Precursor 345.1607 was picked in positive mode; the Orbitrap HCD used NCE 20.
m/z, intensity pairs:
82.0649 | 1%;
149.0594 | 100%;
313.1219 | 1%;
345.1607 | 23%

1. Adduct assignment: [M+H]+
2. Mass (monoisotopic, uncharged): 344.1536
3. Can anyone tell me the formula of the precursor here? C19H22FN2O3+
4. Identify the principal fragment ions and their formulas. 149.0594 C9H9O2+
5. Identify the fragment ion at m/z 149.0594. C9H9O2+
6. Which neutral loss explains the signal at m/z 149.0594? C10H13FN2O
7. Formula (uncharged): C19H21FN2O3
8. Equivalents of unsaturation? 10
9. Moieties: tertiary amine, benzene ring, pyridine, pyrrolidine, aryl fluoride
10. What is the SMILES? C1COc2cc(CN3CCC(COc4ccc(F)cn4)C3)ccc2O1
